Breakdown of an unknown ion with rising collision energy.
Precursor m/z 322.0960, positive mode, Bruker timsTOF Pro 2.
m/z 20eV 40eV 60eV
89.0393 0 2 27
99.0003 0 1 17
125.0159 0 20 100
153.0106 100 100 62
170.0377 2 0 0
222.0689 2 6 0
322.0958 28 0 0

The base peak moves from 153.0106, C8H6ClO+, at the lowest energy to 125.0159, C7H6Cl+, at the highest.
Q: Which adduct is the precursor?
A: [M+H]+
Q: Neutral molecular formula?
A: C15H16ClN3O3
Q: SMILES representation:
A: c1cc(C(=O)NC2COCC2Oc2cn[nH]c2)c(Cl)cc1C
